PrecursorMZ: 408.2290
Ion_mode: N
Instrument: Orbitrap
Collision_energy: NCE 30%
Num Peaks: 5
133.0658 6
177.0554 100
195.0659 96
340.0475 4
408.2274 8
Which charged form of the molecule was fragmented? [M-H]-. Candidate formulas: C24H31N3O3 (-0.6 ppm), C24H34ClF2N (+3.6 ppm), C21H38ClF2NS (-4.6 ppm), C22H36NO4P (-4.7 ppm); 27 CHNOPSFCl formulas within 5 ppm. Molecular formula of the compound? C24H31N3O3. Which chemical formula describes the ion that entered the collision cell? C24H30N3O3-. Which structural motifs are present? amide, phenol, tertiary amine, benzene ring, piperazine. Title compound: Onalespib. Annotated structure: C1CN(Cc2ccc3c(c2)CN(C(=O)c2cc(C(C)C)c(O)cc2O)C3)CCN1C.
